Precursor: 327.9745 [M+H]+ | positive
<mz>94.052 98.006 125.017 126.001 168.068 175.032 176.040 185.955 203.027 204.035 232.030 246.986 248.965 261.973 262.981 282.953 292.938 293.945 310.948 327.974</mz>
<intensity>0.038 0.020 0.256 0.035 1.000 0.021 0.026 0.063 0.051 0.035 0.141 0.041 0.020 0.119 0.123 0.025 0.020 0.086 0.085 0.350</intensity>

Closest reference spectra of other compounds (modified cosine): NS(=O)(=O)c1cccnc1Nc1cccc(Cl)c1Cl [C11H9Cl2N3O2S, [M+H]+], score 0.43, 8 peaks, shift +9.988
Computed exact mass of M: 326.9677
MolecularFormula: C11H10BrN3O2S
Formula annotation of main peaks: 310.948 C11H8BrN2O2S+; 293.945 C11H7BrN2OS+; 246.986 C11H8BrN2+; 232.030 C11H8N2O2S+; 203.027 C10H7N2OS+; 168.068 C11H8N2+; 126.001 C5H4NOS+; 94.052 C5H6N2+
What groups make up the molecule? aniline nitrogen, sulfonamide, benzene ring, pyridine, aryl bromide
Best-matching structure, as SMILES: NS(=O)(=O)c1cnccc1Nc1cccc(Br)c1
Instrument: Orbitrap ID-X
Which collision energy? NCE 45%
